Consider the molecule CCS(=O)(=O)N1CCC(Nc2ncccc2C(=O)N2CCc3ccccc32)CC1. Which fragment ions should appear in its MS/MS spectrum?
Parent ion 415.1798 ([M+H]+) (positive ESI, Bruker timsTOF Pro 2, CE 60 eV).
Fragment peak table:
Strong (above 30% of base peak)	169.0764 [C11H9N2+]	157.0764 [C10H9N2+]	187.0870 [C11H11N2O+]	175.0869 [C10H11N2O+]	121.0401 [C6H5N2O+]	84.0812 [C5H10N+]	147.0920 [C9H11N2+]	184.0873 [C11H10N3+]
Medium (5-30%)	93.0452 [C5H5N2+]	159.0919 [C10H11N2+]	160.0635 [C9H8N2O+]	82.0656 [C5H8N+]
Ion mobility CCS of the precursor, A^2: 200.9
